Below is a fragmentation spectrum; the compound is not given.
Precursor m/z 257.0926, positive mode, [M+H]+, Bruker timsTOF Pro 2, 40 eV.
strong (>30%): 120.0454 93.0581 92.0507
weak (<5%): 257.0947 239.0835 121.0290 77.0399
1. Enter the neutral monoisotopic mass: 256.0848
2. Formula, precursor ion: C14H13N2O3+
3. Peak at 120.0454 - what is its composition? C7H6NO+
4. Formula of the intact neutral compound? C14H12N2O3
5. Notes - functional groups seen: carboxylic acid; amide; benzene ring; pyridine
6. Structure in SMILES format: O=C(Cc1cccnc1)Nc1ccc(C(=O)O)cc1
7. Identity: 4-[2-(pyridin-3-yl)acetamido]benzoic acid
